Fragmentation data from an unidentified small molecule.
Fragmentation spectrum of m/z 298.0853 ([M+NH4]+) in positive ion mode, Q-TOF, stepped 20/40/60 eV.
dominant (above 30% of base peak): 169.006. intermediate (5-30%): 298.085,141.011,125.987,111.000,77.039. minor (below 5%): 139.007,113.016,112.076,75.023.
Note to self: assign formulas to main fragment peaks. 169.006 C6H5N2O2S+, 141.011 C5H5N2OS+, 111.000 C4H3N2S+. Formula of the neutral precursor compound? C12H12N2O4S. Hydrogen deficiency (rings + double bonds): 8. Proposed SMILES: o1cccc1C(=O)Nc1nc(CC(=O)OCC)cs1.
